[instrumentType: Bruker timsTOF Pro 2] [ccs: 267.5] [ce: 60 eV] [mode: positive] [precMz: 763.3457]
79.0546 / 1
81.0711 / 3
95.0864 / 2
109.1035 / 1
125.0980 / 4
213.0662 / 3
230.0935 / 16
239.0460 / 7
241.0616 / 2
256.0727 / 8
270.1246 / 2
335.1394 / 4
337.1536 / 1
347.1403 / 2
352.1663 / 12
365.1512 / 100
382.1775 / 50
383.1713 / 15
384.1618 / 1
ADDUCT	[2M+H]+
FORMULA	C21H23N3O4
PRECURSOR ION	C42H47N6O8+
FRAGMENTS	382.1775 C21H24N3O4+, 352.1663 C20H22N3O3+, 230.0935 C12H12N3O2+
SMILES	NC(=O)c1cccc(Oc2ccc(NC(=O)C3(C4CC4)CCOCC3)cn2)c1
